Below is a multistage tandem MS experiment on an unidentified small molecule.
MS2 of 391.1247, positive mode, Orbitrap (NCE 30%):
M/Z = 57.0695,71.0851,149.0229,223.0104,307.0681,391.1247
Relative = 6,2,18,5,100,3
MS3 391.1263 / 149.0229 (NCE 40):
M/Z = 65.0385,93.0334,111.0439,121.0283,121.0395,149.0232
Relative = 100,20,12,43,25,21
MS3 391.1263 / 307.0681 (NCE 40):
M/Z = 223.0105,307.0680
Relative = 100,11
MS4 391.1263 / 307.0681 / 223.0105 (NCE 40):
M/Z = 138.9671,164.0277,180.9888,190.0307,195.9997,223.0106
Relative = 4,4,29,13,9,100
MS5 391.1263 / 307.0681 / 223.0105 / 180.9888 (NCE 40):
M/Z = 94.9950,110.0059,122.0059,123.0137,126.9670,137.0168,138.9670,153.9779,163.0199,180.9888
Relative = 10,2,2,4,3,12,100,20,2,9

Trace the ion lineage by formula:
C18H23N4O2S2+, minus C5H8O gives C13H15N4OS2+, minus C5H8O gives C8H7N4S2+, minus CH2N2 gives C7H5N2S2+
{"adduct": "[M+H]+", "formula": "C18H22N4O2S2", "smiles": "CC(C)CC(=O)Nc1nc2cc3sc(NC(=O)CC(C)C)nc3cc2s1"}
